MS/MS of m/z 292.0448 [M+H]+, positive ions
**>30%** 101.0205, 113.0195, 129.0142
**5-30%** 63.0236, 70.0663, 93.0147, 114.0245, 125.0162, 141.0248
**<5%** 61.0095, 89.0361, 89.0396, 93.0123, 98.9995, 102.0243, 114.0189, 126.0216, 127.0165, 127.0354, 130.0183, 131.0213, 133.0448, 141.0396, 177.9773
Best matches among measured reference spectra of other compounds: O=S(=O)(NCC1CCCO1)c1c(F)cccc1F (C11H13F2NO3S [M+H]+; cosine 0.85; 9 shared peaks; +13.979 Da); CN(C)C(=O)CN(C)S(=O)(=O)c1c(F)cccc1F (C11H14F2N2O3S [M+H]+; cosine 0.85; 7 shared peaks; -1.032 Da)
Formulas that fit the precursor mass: C11H11F2NO4S (-0.6 ppm), C12H12F3NS2 (+4.1 ppm), C7H11F2NO9 (-9.2 ppm); 53 CHNOPSFCl formulas within 10 ppm
Elemental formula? C11H11F2NO4S
Interpreted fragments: 113.0195 C6H3F2+, 70.0663 C4H8N+
Output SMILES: O=C(O)C1CCCN1S(=O)(=O)c1c(F)cccc1F
Which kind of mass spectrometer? Bruker timsTOF Pro 2
Which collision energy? 60 eV
CCS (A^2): 161.8
